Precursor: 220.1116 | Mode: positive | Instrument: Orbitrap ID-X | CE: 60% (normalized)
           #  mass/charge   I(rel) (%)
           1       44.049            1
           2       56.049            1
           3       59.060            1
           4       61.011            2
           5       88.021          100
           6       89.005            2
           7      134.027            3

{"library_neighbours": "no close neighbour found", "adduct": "[M+H]+", "formula": "C8H17N3O2S", "fragments": "134.027 C4H8NO2S+; 88.021 C3H6NS+", "class": "Organic acids and derivatives > Carboxylic acids and derivatives", "smiles": "CC(N)=NCCSCCC(N)C(=O)O"}
